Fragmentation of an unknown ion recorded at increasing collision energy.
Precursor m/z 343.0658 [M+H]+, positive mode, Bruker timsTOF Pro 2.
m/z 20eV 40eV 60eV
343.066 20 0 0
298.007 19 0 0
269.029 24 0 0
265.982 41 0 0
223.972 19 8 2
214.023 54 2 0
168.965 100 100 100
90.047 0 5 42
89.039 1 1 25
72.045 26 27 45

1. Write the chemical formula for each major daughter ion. 298.007 C12H13BrNO3+, 269.029 C11H14BrN2O+, 265.982 C11H9BrNO2+, 223.972 C9H7BrNO+, 214.023 C9H13BrN+, 168.965 C7H6Br+, 90.047 C7H6+, 89.039 C7H5+
2. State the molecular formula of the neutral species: C14H19BrN2O3
3. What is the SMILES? COC(=O)CCN(Cc1cccc(Br)c1)C(=O)N(C)C
